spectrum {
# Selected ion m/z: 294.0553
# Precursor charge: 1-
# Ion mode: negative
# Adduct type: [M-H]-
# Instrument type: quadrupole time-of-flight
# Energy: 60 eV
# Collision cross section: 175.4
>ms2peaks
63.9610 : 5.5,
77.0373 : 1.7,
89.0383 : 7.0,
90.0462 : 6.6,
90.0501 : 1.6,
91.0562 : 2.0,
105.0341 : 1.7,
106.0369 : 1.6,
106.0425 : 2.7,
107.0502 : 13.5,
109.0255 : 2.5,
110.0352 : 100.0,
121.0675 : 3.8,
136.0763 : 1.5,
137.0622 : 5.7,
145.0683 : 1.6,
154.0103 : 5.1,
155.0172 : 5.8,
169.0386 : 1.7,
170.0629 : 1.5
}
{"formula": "C12H13N3O4S", "smiles": "COCc1cccc(S(=O)(=O)Nc2ccc(O)nn2)c1"}
